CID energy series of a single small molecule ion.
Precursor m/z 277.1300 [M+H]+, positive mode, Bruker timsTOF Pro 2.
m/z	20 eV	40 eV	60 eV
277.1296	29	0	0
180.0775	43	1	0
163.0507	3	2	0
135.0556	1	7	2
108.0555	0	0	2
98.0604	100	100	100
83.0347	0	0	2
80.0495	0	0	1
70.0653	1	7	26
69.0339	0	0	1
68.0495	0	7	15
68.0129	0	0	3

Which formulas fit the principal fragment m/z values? 180.0775 C8H10N3O2+, 98.0604 C5H8NO+, 70.0653 C4H8N+, 68.0495 C4H6N+. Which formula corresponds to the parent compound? C13H16N4O3. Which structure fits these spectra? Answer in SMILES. CN1CC(NC(=O)c2cc(=O)[nH]c(C3CC3)n2)CC1=O. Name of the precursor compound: 2-cyclopropyl-N-[(3S)-1-methyl-5-oxopyrrolidin-3-yl]-6-oxo-1,6-dihydropyrimidine-4-carboxamide.
